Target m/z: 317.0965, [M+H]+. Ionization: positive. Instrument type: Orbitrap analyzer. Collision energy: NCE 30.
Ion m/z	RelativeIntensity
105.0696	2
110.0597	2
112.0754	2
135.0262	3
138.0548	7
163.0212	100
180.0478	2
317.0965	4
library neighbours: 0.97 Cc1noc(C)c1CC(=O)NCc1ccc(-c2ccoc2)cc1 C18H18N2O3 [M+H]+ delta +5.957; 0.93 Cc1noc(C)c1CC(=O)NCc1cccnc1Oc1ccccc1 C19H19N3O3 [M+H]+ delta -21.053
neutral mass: 316.0882
candidate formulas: C12H19ClF2O5 (+1.0 ppm), C10H15F3N2O6 (+3.2 ppm), C16H16N2O3S (+3.4 ppm); 29 CHNOPSFCl formulas within 5 ppm
formula: C16H16N2O3S
smiles: Cc1noc(C)c1CC(=O)NCc1cc(-c2ccco2)cs1
